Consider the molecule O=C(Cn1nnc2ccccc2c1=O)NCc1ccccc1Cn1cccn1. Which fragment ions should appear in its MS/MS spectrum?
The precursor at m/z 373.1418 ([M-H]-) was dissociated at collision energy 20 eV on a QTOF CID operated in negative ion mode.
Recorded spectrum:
intense, >30% | 132.0331, 133.0408
moderate, 5-30% | 132.0459, 373.1404
faint, <5% | 105.0356, 160.0503
CCS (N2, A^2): 187.1
